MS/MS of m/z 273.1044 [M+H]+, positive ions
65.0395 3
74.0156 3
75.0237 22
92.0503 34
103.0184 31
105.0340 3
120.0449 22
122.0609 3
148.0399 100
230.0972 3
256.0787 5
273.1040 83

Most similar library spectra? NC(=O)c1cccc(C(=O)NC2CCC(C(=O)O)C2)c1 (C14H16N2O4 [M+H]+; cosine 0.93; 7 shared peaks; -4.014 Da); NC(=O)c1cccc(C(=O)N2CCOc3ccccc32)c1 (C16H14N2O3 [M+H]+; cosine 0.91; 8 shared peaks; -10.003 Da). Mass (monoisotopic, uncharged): 272.0961. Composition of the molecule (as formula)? C15H13FN2O2. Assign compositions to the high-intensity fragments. 256.0787 C15H11FNO2+; 148.0399 C8H6NO2+; 120.0449 C7H6NO+; 105.0340 C7H5O+; 103.0184 C7H3O+. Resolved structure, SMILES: Cc1ccc(NC(=O)c2cccc(C(N)=O)c2)cc1F. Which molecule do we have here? N1-(3-fluoro-4-methylphenyl)benzene-1,3-dicarboxamide. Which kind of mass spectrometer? Bruker timsTOF Pro 2. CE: stepped 20/40/60 eV. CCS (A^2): 167.4.
